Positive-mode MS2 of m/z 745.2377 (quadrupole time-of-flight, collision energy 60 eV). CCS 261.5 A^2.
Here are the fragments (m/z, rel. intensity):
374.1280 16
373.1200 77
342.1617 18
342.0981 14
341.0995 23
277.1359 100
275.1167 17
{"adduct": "[2M+H]+", "neutral_mass": "372.1144", "formula": "C19H20N2O4S", "smiles": "CCc1cc(=O)c2cc(NS(=O)(=O)c3cccc(COC)c3)ccc2[nH]1", "name": "N-(2-ethyl-4-oxo-1,4-dihydroquinolin-6-yl)-3-(methoxymethyl)benzene-1-sulfonamide"}
